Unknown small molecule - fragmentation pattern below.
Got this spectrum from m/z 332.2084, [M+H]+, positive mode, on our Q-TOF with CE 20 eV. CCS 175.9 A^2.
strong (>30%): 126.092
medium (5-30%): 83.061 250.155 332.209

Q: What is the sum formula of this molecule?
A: C17H25N5O2
Q: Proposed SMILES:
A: CCN1CCOC(CNC(=O)Cc2ccc[nH]2)C1c1nccn1C
